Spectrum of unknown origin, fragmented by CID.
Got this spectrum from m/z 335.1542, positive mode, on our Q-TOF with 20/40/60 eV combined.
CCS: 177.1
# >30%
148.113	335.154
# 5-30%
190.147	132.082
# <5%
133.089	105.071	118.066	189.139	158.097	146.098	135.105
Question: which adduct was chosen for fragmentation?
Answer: [M+H]+
Question: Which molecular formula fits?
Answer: C16H22N4O2S
Question: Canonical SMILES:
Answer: Cc1ccc(C)c(N2CCN(S(=O)(=O)c3ccnn3C)CC2)c1
